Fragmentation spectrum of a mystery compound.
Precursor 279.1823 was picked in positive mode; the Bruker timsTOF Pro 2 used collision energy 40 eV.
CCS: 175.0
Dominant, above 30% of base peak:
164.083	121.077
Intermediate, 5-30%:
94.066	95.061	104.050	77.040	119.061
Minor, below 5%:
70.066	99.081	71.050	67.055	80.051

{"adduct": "[M+H]+", "formula": "C14H22N4O2", "smiles": "C(=O)(NC1CCc2[nH]cnc2C1)NC1CC(OCC)C1"}
